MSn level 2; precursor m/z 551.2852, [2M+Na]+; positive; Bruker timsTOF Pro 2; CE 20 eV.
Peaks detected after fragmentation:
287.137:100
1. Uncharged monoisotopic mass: 264.1474
2. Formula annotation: C14H20N2O3
3. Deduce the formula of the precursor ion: C28H40N4NaO6+
